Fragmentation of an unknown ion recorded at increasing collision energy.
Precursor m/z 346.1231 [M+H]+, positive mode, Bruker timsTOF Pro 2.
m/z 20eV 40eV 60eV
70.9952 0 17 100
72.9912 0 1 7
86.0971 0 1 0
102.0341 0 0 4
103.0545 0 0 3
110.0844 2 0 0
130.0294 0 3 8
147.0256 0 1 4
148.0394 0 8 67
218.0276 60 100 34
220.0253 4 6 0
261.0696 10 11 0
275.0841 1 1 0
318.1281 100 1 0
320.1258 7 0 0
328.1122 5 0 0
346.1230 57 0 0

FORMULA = C17H19N3O3S
SMILES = CC1(C)C(=O)NCCN1Cc1csc(-c2cccc(C(=O)O)c2)n1
